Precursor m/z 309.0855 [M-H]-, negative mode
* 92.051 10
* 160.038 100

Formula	C15H13F3N2O2
Name	2-(2-pyridinyl)ethyl 3-(trifluoromethyl)phenylcarbamate
Smiles	O=C(Nc1cccc(C(F)(F)F)c1)OCCc1ccccn1
Instrument	Orbitrap ID-X
Collision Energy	NCE 15/20/60 merged
